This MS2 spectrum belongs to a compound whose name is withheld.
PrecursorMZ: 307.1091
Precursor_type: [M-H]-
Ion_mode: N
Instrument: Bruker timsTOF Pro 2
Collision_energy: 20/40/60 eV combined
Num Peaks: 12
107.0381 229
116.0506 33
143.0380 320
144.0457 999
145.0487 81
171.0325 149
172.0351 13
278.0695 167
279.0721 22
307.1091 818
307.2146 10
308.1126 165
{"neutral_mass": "308.1161", "formula": "C18H16N2O3", "rdbe": "12", "smiles": "O=c1[nH]cc(C(=O)Nc2ccc(OCC)cc2)c2ccccc12", "name": "N-(4-ethoxyphenyl)-1-oxo-1,2-dihydroisoquinoline-4-carboxamide"}
